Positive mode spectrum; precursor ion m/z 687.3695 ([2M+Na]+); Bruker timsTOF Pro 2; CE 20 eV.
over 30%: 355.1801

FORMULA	C19H25FN2O2
